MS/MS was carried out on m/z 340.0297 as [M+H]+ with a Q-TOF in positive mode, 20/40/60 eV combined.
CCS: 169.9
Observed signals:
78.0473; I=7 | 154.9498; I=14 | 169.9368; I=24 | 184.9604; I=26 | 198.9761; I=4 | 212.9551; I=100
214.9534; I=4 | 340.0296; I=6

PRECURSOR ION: C13H15BrN3O3+
FORMULA: C13H14BrN3O3
RDBE: 8
SMILES: COc1cc(Br)cc(C(=O)N(C)Cc2noc(C)n2)c1
